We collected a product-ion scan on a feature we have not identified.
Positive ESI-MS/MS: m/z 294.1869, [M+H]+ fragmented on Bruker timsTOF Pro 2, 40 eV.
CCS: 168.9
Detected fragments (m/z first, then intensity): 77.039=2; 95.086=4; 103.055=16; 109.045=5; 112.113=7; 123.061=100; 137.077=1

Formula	C17H24FNO2
Groups	amide; benzene ring; aryl fluoride
Smiles	CC1CC(CNC(=O)CC(C)c2ccc(F)cc2)C(C)O1
